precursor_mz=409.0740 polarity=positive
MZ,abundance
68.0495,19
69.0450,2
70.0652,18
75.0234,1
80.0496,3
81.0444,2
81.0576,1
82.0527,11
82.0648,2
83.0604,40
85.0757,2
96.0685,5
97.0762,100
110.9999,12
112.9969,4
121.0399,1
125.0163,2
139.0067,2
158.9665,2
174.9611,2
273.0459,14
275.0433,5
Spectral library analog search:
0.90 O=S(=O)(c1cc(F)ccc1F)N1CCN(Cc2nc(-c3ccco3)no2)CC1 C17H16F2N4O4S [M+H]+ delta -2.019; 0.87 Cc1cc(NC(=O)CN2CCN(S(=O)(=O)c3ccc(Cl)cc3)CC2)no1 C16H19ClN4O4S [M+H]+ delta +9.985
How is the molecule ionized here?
[M+H]+
Formula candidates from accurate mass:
C14H24Cl2FO6P (-1.1 ppm), C17H17ClN4O4S (+2.0 ppm), C15H13F5N4O2S (-3.0 ppm), C16H14F2N6OS2 (+7.0 ppm); 257 CHNOPSFCl formulas within 10 ppm
Give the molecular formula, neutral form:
C17H17ClN4O4S
Label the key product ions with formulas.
273.0459 C11H14ClN2O2S+; 110.9999 C6H4Cl+; 97.0762 C5H9N2+; 96.0685 C5H8N2+; 83.0604 C4H7N2+; 82.0527 C4H6N2+; 70.0652 C4H8N+; 68.0495 C4H6N+
What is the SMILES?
O=S(=O)(c1ccccc1Cl)N1CCN(Cc2nc(-c3ccco3)no2)CC1
Instrument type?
Bruker timsTOF Pro 2
CE:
60 eV
Collision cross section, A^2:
194.3
